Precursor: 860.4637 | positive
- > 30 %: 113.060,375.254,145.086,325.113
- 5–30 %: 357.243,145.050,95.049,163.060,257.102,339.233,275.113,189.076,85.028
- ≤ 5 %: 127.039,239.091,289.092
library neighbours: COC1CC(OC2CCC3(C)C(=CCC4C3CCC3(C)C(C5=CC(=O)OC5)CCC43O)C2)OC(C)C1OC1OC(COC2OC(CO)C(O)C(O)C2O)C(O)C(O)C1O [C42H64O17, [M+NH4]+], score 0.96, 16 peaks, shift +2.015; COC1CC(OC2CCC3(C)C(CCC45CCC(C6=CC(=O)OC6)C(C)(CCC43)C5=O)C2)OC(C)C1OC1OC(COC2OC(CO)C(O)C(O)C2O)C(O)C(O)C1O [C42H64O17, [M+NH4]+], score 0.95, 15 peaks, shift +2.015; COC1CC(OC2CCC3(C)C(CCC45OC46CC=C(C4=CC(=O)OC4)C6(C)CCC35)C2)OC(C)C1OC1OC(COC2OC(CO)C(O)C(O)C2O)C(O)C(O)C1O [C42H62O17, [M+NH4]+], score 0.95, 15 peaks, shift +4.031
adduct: [M+NH4]+
formula: C42H66O17
class: Steroids and steroid derivatives / Steroid lactones
np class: Terpenoids / Steroids
smiles: COC1CC(OC2CCC3(C)C(CCC4C3CCC3(C)C(C5=CC(=O)OC5)CCC43O)C2)OC(C)C1OC1OC(COC2OC(CO)C(O)C(O)C2O)C(O)C(O)C1O
name: Echujin
main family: Apocynaceae
instrument: Orbitrap ID-X
collision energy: NCE 20
